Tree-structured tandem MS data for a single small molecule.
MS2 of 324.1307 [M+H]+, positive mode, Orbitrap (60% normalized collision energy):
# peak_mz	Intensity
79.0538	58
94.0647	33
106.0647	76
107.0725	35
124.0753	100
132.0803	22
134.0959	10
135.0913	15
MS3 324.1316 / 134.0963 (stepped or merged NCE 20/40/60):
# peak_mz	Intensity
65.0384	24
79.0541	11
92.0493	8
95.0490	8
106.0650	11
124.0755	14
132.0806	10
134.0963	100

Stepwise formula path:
C16H17F3N3O+, minus C7H5F3N2O gives C9H12N+
Which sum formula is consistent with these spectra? C16H16F3N3O. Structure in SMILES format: Cc1cccc(CN2CC(Oc3ccnc(C(F)(F)F)c3)C2)n1. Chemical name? 4-({1-[(6-methylpyridin-2-yl)methyl]azetidin-3-yl}oxy)-2-(trifluoromethyl)pyridine.
